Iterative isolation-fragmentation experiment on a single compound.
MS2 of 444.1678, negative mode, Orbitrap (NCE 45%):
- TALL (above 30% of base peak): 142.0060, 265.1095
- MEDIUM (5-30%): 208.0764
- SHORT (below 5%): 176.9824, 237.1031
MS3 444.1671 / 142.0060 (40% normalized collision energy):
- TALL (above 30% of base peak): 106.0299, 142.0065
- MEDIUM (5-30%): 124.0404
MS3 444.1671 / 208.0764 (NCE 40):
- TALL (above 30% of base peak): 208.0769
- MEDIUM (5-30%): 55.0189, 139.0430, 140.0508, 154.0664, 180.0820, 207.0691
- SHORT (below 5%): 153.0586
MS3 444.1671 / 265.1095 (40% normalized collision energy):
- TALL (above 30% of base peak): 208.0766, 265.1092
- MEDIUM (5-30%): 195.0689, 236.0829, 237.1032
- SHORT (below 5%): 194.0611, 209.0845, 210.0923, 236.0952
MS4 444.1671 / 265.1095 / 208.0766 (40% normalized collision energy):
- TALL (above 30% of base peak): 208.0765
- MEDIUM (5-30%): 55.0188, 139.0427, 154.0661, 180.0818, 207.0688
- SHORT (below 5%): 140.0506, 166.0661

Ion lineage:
C24H22N5O4-, minus C9H9NO3 gives C15H13N4O-
- Fragmented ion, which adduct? [M-H]-
- Suggest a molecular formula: C24H23N5O4
- Structure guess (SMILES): COc1cc(NC(=O)N2CCc3c(nc4cc(-c5ccccc5)[nH]n4c3=O)C2)cc(OC)c1
